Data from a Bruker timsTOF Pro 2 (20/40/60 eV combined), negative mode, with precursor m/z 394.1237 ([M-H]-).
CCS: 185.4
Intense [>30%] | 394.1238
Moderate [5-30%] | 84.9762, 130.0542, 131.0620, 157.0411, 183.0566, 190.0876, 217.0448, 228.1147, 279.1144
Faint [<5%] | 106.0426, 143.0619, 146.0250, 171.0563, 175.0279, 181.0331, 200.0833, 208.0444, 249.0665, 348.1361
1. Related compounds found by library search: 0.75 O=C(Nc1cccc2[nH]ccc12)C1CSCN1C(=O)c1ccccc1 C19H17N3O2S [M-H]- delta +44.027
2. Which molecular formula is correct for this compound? C21H21N3O3S
3. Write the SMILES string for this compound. O=C(Nc1ccc2[nH]ccc2c1)C1CSCN1C(=O)c1ccc(OCC)cc1
